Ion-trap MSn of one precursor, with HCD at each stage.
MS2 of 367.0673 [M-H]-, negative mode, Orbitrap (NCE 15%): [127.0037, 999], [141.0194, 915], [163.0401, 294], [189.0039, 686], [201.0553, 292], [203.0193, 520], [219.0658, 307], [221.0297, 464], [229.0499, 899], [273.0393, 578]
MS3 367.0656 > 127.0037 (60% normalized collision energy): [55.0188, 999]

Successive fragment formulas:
C16H15O10- -(C11H12O6)-> C5H3O4-
FORMULA	C16H16O10
CLASS	Phenylpropanoids and polyketides > Cinnamic acids and derivatives > Hydroxycinnamic acids and derivatives
SMILES	COC(=O)C(O)(CC(=O)O)C(OC(=O)C=Cc1ccc(O)cc1)C(=O)O
